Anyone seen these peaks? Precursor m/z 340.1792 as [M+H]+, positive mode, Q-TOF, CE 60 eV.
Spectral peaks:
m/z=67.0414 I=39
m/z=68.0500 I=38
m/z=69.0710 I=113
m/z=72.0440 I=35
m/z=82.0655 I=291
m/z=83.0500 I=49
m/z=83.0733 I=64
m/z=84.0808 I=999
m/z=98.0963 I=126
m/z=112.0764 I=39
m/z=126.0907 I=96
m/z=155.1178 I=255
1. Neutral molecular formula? C17H26ClN3O2
2. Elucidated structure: CC(CNC(=O)N1CCC(CN(C)C)C1)Oc1ccc(Cl)cc1
